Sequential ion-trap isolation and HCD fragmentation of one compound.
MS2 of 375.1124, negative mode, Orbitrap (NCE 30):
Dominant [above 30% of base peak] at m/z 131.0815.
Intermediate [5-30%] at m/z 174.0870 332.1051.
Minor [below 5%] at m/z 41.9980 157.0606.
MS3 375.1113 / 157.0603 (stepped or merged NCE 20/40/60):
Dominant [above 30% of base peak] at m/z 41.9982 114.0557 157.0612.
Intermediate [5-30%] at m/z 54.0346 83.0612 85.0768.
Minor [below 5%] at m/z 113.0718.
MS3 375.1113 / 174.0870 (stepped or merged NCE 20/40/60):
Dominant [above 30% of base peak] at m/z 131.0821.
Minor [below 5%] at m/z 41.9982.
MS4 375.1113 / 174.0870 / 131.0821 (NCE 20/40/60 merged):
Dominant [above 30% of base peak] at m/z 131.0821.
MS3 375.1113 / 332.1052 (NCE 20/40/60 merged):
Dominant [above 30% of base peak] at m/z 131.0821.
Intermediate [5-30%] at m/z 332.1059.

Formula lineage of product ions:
C17H19N4O4S-, minus CHNO gives C16H18N3O3S-
Identify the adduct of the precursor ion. [M-H]-. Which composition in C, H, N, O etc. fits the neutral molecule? C17H20N4O4S. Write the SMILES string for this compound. NC(=O)NCCCC(NC(=O)Cc1csc(-c2ccccc2)n1)C(=O)O.
